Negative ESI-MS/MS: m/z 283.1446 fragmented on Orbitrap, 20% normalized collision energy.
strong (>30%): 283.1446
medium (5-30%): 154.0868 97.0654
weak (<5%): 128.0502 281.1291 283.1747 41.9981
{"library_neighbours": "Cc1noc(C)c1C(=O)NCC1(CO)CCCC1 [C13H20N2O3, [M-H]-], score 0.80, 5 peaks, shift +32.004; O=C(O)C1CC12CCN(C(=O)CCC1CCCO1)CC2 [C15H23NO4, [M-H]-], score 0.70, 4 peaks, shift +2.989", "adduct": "[M-H]-", "candidate_formulas": "C17H20N2O2 (-2.1 ppm), C8H22FN6O2P (-2.5 ppm), C10H17FN8O (+3.3 ppm), C10H20N8S (-4.5 ppm); 11 CHNOPSFCl formulas within 5 ppm", "formula": "C17H20N2O2", "fragments": "154.0868 C8H12NO2-, 97.0654 C6H9O-", "smiles": "O=C(NCC1(CO)CCCC1)c1ccnc2ccccc12"}
